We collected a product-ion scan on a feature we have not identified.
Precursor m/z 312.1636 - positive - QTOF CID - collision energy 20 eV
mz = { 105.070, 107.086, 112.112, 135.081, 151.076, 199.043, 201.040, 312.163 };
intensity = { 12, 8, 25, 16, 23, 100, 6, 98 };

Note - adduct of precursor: [M+H]+
What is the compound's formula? C16H25NO3S
Enter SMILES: COc1cc(C)cc(C)c1S(=O)(=O)N1CC(C)CC(C)C1
Compound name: 1-(2-methoxy-4,6-dimethylbenzenesulfonyl)-3,5-dimethylpiperidine
